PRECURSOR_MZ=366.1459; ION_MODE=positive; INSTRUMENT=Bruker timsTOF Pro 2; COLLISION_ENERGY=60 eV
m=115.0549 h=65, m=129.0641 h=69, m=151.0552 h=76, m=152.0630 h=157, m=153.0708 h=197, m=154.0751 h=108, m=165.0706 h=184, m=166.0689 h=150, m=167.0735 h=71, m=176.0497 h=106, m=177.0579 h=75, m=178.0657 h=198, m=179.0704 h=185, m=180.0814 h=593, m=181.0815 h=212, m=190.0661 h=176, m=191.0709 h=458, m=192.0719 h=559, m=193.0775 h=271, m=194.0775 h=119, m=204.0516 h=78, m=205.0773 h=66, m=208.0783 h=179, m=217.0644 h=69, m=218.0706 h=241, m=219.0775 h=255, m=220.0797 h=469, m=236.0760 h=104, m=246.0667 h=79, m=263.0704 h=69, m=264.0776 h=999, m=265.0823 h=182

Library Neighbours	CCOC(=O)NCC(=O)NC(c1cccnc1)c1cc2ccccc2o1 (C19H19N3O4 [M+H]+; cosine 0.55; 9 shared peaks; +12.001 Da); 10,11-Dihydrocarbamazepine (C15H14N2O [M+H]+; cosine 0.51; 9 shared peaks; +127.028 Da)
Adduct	[M+H]+
Candidate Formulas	C9H22ClF2N7O4 (-1.0 ppm), C20H19N3O4 (+2.9 ppm), C16H21FN5O2P (-8.4 ppm), C9H23Cl2F2N9 (-9.7 ppm); 85 CHNOPSFCl formulas within 10 ppm
Formula	C20H19N3O4
Precursor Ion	C20H20N3O4+
Smiles	COC(=O)c1ccc(C=Cc2cc(C(=O)O)c3cnn(C(C)C)c3n2)cc1
